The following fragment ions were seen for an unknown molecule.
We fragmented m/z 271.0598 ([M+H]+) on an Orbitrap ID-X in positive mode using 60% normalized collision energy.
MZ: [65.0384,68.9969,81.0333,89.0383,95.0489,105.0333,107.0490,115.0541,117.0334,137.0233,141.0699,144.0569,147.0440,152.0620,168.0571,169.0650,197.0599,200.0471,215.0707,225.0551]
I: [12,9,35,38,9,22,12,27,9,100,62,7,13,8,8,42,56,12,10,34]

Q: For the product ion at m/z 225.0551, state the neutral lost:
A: CH2O2
Q: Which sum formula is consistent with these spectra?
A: C15H10O5
Q: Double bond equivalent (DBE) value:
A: 11
Q: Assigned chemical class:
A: Flavonoids / Flavones
Q: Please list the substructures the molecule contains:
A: phenol, benzene ring
Q: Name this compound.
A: 7,3',4'-Trihydroxyflavone
Q: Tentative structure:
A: O=c1cc(-c2ccc(O)c(O)c2)oc2cc(O)ccc12
